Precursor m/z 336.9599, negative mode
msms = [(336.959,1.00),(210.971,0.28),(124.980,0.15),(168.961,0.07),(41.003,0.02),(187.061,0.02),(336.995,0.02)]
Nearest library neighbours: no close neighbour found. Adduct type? [M-H]-. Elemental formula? C14H8Cl2N2O2S. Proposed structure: O=C(Nc1nccs1)c1ccc(-c2ccc(Cl)cc2Cl)o1. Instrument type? Orbitrap ID-X. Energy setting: NCE 20.
